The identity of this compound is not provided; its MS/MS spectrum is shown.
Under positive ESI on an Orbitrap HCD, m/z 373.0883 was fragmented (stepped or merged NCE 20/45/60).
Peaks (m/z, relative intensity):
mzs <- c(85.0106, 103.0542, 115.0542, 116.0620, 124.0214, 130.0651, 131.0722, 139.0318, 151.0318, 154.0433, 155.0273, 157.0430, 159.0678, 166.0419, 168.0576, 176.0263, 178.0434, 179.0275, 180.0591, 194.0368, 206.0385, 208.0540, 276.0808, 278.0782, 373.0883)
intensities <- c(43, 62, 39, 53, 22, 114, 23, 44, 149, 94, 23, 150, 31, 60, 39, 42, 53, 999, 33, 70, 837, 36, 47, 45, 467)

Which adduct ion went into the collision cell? [M+H]+
Enter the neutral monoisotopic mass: 372.0812
Give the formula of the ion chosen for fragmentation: C18H18ClN4OS+
Which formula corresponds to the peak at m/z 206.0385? C9H8N3OS+
Seeing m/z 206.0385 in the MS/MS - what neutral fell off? C9H10ClN
Which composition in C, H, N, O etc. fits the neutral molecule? C18H17ClN4OS
rdbe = 12
Anyone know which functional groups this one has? amide; benzene ring; pyrazole; thiazole; aryl chloride
Tentative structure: c12cccc(Cl)c1CCN(C(=O)c1cnn(-c3nc(CC)cs3)c1)C2
